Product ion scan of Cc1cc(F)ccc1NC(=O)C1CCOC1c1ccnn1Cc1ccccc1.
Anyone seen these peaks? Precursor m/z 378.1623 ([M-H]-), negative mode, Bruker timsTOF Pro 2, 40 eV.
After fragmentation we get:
106.0536 7 (C6H6N2-)
124.0571 100 (C7H7FN-)
150.0363 5 (C8H5FNO-)
157.0774 6 (C10H9N2-)
192.0827 3 (C11H11FNO-)
195.0925 6 (C13H11N2-)
197.1080 9 (C13H13N2-)
199.0880 4 (C12H11N2O-)
223.0879 13 (C14H11N2O-)
225.0671 10 (C13H9N2O2-)
330.1416 5 (C21H17FN3-)
348.1525 15 (C21H19FN3O-)
